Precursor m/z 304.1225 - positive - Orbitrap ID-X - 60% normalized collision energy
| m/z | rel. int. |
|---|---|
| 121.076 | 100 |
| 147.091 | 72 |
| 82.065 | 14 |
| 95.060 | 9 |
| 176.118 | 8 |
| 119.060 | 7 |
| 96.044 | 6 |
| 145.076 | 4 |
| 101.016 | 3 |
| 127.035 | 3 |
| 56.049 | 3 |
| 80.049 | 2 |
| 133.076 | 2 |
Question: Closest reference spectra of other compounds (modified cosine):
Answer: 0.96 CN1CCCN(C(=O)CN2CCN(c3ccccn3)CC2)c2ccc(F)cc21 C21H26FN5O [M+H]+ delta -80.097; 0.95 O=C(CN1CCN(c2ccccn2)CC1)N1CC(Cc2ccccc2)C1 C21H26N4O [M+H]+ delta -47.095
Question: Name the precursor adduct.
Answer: [M+H]+
Question: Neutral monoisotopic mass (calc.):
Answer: 303.1154
Question: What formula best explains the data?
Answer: C14H17N5OS
Question: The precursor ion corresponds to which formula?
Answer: C14H18N5OS+
Question: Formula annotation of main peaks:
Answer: 147.091 C9H11N2+; 121.076 C7H9N2+; 82.065 C5H8N+
Question: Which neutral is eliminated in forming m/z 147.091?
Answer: C5H7N3OS
Question: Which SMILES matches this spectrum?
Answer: O=C(CN1CCN(c2ccccn2)CC1)Nc1nccs1
